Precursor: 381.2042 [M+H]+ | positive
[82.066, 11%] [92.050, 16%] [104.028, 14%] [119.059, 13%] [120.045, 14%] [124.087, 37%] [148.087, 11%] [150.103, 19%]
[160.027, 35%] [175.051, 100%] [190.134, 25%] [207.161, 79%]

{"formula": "C20H24N6O2", "precursor_ion": "C20H25N6O2+", "fragments": "207.161 C11H19N4+, 190.134 C11H16N3+, 175.051 C9H7N2O2+, 150.103 C8H12N3+, 124.087 C6H10N3+", "smiles": "COc1cccc2c(C(=O)N3CCC(c4nnc5n4CCCC5)CC3)n[nH]c12", "instrument": "Bruker timsTOF Pro 2", "collision_energy": "60 eV", "ccs": "194.3"}
